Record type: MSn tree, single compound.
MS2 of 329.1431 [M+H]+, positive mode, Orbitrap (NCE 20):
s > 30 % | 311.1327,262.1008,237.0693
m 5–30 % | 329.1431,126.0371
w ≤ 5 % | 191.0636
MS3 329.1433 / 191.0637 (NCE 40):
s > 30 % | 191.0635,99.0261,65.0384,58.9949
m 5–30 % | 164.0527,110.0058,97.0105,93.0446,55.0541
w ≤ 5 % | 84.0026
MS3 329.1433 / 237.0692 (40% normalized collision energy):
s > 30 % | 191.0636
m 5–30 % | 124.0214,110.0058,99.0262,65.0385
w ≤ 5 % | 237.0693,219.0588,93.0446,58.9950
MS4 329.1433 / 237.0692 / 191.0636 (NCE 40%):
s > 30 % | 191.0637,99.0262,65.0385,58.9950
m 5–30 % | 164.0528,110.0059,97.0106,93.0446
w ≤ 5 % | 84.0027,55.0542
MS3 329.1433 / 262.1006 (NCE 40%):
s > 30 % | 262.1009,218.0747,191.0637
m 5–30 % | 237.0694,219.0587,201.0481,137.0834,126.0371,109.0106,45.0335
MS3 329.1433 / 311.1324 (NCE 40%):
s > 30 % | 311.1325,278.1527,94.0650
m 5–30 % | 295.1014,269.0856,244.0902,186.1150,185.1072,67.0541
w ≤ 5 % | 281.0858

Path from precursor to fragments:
C17H21N4OS+, minus C7H10N2O gives C10H11N2S+
C17H21N4OS+, minus C4H5N gives C13H16N3OS+
C17H21N4OS+, minus H2O gives C17H19N4S+
Empirical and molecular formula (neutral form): C17H20N4OS. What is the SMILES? CC(C)c1sc(-n2cccc2)nc1C(=O)NCCn1cccc1.
